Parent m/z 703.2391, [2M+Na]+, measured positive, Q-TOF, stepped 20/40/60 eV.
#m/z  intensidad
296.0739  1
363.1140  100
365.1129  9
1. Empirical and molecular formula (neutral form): C19H20N2O2S
2. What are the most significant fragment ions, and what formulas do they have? 363.1140 C19H20N2NaO2S+
3. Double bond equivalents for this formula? 11
4. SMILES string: Cc1ccc(NC(=O)C2CSc3ccccc32)c(C(=O)N(C)C)c1
